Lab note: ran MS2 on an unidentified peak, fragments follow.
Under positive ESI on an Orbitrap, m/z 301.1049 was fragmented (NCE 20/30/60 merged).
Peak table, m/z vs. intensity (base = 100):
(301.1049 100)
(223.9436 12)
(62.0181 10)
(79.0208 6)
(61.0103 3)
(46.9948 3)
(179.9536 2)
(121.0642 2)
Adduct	[M+Na]+
Neutral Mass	278.1154
Precursor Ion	C15H18NaO5+
Formula	C15H18O5
Rdbe	7
Class	Phenylpropanoids and polyketides > Coumarins and derivatives
Np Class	Shikimates and Phenylpropanoids; Coumarins
Groups	alcohol; methoxy; benzene ring
Smiles	c1(OC)ccc2ccc(=O)oc2c1CC(O)C(C)(C)O
Name	Meranzin
Reported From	Murraya paniculata, Phebalium tuberculosum, Murraya gleniei, among others
